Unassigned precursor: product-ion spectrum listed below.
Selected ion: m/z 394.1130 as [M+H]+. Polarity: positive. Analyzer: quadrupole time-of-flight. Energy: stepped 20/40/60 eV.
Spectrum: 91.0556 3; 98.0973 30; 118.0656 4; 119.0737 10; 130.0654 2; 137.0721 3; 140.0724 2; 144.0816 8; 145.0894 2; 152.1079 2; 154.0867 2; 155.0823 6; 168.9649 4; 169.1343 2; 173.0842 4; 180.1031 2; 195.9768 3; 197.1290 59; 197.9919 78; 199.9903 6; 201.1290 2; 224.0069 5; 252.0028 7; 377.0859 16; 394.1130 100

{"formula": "C18H24BrN3O2", "smiles": "Cc1cc(N2CC(C(=O)N3CCC(N)CC3C)CC2=O)ccc1Br"}
